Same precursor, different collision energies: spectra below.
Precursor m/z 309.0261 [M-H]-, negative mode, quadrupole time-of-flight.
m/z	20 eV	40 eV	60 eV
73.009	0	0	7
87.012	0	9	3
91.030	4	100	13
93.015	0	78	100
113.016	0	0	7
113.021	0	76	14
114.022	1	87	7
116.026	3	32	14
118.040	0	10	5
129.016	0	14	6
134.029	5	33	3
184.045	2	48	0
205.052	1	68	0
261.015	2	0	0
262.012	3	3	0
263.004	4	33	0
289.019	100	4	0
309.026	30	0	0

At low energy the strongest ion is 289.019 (C12H6FN4O2S-), but at high energy 93.015 (C6H2F-) outgrows it.
1. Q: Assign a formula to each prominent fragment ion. 289.019 C12H6FN4O2S-, 118.040 C6H4N3-, 116.026 C6H2N3-, 113.021 C6H3F2-, 93.015 C6H2F-
2. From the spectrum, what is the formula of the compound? C12H8F2N4O2S
3. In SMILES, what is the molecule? O=S(=O)(Nc1nc2ccccn2n1)c1c(F)cccc1F
